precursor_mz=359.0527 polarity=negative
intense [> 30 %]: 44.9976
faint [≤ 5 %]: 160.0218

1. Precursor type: [M+HCOO]-
2. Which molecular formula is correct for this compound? C16H14N2OS2
3. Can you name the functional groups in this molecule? amide, pyridine, thiophene
4. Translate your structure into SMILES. O=C(Cc1ccsc1)NCc1ccnc(-c2cccs2)c1
5. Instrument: Orbitrap ID-X
6. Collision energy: NCE 60%
